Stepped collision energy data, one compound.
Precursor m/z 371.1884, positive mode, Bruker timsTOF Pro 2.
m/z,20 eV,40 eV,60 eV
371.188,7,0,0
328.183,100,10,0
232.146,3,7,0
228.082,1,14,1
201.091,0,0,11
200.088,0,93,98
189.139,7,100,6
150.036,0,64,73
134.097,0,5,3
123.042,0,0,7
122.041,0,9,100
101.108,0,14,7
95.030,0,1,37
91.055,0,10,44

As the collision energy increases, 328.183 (C19H23FN3O+) gives way to 122.041 (C7H5FN+) as the dominant ion.
Adduct	[M+H]+
Formula	C20H23FN4O2
Smiles	NC(=O)N1CCCN(C(C(=O)Nc2ccc(F)cc2)c2ccccc2)CC1
